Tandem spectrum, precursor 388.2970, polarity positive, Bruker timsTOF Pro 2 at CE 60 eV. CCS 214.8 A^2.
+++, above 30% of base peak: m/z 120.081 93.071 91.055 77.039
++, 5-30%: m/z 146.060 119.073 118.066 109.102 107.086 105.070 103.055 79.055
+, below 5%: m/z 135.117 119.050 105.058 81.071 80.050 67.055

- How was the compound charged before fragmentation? [M+H]+
- Identify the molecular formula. C23H37N3O2
- Canonical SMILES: CCN(CC)Cc1ccc(CNC(=O)NC2CCC3(CCOCC3)CC2)cc1
